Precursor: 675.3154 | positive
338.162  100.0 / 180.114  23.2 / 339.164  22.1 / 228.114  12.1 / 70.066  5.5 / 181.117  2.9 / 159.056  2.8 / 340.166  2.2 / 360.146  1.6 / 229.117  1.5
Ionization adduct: [2M+H]+. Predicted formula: C18H19N5O2. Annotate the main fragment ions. 338.162 C18H20N5O2+; 228.114 C13H14N3O+; 180.114 C9H14N3O+; 70.066 C4H8N+. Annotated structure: c1ccc2c(CC(=O)N3CCCC3c3noc(C4CC4)n3)n[nH]c2c1. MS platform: Bruker timsTOF Pro 2. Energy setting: 40 eV. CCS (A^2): 247.7.
